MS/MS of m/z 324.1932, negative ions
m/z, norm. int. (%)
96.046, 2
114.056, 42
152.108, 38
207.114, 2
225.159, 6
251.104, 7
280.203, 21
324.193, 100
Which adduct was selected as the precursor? [M-H]-
Possible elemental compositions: C16H27N3O4 (+1.0 ppm), C9H27N9O2S (-1.1 ppm), C14H29F2N3OS (+1.6 ppm), C14H24FN7O (-6.6 ppm); 23 CHNOPSFCl formulas within 10 ppm
Neutral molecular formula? C16H27N3O4
Structure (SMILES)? CCN(CC)C(=O)N1CCCC(C(=O)N(CC(=O)O)C2CC2)C1
Which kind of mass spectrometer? Bruker timsTOF Pro 2
Energy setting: 20 eV
CCS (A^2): 178.3
